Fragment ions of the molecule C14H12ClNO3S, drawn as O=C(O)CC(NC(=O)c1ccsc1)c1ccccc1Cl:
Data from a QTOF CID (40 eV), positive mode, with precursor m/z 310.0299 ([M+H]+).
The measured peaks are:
big peaks (> 30 %): 110.9903 | mid-size peaks (5–30 %): 77.0386	82.9947	85.0108	113.0152	128.0168	137.0153	140.0272	141.0104	165.0108
